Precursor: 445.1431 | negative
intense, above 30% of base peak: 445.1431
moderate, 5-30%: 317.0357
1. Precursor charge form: [M-H]-
2. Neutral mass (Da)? 446.1521
3. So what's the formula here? C22H24ClFN4O3
4. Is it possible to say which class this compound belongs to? Diazanaphthalenes / Benzodiazines
5. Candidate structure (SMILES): COc1cc2ncnc(Nc3ccc(F)c(Cl)c3)c2cc1OCCCN1CCOCC1
6. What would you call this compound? Gefitinib
7. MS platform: Orbitrap ID-X
8. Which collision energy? NCE 20
